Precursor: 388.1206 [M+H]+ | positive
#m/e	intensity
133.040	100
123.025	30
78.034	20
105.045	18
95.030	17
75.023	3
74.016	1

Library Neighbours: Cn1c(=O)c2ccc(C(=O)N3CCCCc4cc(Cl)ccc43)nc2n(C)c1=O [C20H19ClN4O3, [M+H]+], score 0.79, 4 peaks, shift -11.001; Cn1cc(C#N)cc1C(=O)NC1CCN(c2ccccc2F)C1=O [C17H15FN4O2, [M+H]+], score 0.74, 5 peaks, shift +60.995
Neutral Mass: 387.1132
Formula: C21H14FN5O2
Precursor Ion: C21H15FN5O2+
Rdbe: 17
Smiles: N(C(=O)c1ccccc1F)c1cccc(-c2noc(-c3ccc(C#N)n3C)n2)c1
Instrument: Bruker timsTOF Pro 2
Collision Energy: 60 eV
Ccs: 200.9
